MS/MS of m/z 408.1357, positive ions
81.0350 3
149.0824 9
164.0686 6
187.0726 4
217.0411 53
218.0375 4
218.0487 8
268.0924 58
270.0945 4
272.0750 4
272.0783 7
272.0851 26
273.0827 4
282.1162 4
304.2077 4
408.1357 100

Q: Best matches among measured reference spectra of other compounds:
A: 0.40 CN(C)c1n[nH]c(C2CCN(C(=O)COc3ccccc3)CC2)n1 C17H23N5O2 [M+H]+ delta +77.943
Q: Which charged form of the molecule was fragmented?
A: [M+Na]+
Q: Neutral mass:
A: 385.1460
Q: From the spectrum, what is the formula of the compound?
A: C20H23N3O3S
Q: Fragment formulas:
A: 272.0851 C14H14N3OS+, 268.0924 C14H15NNaO3+, 218.0487 C9H11N2NaOS+, 218.0375 C10H8N3OS+, 217.0411 C9H10N2NaOS+, 164.0686 C7H11NNaO2+, 149.0824 C9H11NO+, 81.0350 C5H5O+
Q: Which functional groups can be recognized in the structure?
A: amide, benzene ring, piperidine, thiazole
Q: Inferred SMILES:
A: O=C(Nc1nc(C2CC2)cs1)C1CCN(C(=O)COc2ccccc2)CC1
Q: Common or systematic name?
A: N-(4-cyclopropyl-1,3-thiazol-2-yl)-1-(2-phenoxyacetyl)piperidine-4-carboxamide
Q: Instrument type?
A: Bruker timsTOF Pro 2
Q: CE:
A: 40 eV
Q: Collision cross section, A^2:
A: 189.6
